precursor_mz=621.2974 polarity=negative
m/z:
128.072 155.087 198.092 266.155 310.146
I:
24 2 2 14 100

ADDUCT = [2M-H]-
NEUTRAL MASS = 311.1521
FORMULA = C19H21NO3
SMILES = O=C(O)C1CCCN(C(=O)CCc2ccc3ccccc3c2)C1
INSTRUMENT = Bruker timsTOF Pro 2
COLLISION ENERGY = stepped 20/40/60 eV
CCS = 244.5
